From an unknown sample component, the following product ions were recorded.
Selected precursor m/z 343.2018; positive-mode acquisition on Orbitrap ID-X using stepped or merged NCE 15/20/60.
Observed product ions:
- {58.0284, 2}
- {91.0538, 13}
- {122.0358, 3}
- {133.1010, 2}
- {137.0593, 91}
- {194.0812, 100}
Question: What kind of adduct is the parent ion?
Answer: [M+H]+
Question: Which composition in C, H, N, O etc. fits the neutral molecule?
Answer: C20H26N2O3
Question: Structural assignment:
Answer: CCCC(NCc1ccc(OCC(N)=O)c(OC)c1)c1ccccc1
